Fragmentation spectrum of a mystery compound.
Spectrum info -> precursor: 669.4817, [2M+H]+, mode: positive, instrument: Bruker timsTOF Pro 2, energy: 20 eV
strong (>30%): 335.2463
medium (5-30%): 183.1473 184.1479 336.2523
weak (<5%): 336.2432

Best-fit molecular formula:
C18H30N4O2
2D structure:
C(C)(NCC1CCOC1c1cnn(C)c1)C(=O)N1CCC(C)CC1
